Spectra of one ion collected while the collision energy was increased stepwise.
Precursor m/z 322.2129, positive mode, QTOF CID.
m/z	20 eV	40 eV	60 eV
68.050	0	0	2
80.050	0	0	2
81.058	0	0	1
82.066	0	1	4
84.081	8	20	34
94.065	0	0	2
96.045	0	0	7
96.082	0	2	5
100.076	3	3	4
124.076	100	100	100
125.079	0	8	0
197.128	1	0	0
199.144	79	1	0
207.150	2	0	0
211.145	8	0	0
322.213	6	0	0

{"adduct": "[M+H]+", "formula": "C17H27N3O3", "smiles": "CCc1nc(C)c(CN2CCCCC2C(=O)N2CCOCC2)o1"}
